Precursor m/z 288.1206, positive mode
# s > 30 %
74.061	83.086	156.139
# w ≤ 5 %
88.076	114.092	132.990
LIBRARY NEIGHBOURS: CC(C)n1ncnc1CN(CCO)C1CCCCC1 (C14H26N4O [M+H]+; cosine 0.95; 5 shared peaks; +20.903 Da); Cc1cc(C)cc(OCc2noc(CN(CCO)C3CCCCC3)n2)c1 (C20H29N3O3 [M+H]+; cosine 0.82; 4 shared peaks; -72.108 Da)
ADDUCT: [M+H]+
FORMULA: C12H21N3OS2
PRECURSOR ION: C12H22N3OS2+
RDBE: 4
SMILES: CSc1nnc(CN(CCO)C2CCCCC2)s1
INSTRUMENT: Bruker timsTOF Pro 2
COLLISION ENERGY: 40 eV
CCS: 169.0
